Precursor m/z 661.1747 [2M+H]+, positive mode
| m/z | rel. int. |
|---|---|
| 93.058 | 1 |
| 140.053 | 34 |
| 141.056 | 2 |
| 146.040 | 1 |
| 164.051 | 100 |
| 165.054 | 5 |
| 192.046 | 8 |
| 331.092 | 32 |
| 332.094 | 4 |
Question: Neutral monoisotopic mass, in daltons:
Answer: 330.0838
Question: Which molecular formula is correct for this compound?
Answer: C17H15FN2O2S
Question: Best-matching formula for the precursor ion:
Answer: C34H31F2N4O4S2+
Question: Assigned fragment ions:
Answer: 164.051 C9H7FNO+, 140.053 C7H10NS+
Question: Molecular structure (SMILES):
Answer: CSc1ccccc1NC(=O)C1CC(=O)Nc2cc(F)ccc21
Question: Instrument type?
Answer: Bruker timsTOF Pro 2
Question: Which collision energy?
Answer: 40 eV
Question: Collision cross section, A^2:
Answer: 233.1
